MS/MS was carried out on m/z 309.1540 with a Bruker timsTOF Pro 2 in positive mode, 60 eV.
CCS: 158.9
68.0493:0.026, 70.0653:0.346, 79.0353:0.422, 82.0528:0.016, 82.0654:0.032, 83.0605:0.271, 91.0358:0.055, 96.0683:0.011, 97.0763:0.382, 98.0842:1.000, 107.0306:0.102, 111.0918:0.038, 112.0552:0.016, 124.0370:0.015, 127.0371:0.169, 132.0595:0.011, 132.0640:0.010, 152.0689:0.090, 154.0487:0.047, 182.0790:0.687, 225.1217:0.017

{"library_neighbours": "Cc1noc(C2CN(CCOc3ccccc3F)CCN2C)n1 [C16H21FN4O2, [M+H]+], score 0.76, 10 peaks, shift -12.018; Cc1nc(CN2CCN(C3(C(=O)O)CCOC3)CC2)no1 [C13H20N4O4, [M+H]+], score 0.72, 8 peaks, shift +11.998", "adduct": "[M+H]+", "candidate_formulas": "C13H23F2N2O2P (+0.7 ppm), C16H27Cl2F (-2.1 ppm), C12H19F3N4O2 (+2.3 ppm), C15H18F2N4O (+6.0 ppm); 26 CHNOPSFCl formulas within 10 ppm", "formula": "C12H19F3N4O2", "fragments": "182.0790 C7H11F3NO+, 127.0371 C4H6F3O+, 107.0306 C4H5F2O+, 98.0842 C5H10N2+, 97.0763 C5H9N2+, 83.0605 C4H7N2+, 79.0353 C3H5F2+, 70.0653 C4H8N+", "smiles": "Cc1noc(C2CN(CC(C)(O)C(F)(F)F)CCN2C)n1", "name": "1,1,1-trifluoro-2-methyl-3-[4-methyl-3-(3-methyl-1,2,4-oxadiazol-5-yl)piperazin-1-yl]propan-2-ol"}
